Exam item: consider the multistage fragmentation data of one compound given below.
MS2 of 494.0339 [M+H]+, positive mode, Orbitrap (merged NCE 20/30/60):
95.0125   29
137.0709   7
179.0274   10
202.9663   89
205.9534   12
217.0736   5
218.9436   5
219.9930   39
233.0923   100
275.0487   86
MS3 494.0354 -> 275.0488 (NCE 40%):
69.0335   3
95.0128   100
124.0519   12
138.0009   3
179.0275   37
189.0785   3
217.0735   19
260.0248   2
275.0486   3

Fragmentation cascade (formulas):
C21H18Cl2N3O5S+ -(C8H7Cl2NO2)-> C13H11N2O3S+
Formula: C21H17Cl2N3O5S
Smiles: C(=O)(NC(=S)Nc1cc(NC(=O)c2ccco2)ccc1OC)c1cc(Cl)cc(Cl)c1OC
